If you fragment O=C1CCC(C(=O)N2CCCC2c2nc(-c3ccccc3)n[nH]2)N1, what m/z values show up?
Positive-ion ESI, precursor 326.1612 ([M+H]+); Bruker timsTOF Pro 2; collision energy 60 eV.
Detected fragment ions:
70.0659=4
77.0388=6
78.0338=8
84.0446=24
95.0604=5
104.0497=32
119.0606=16
146.0721=100
183.0792=4
186.1031=5
196.0876=6
198.1029=24
CCS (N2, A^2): 178.5
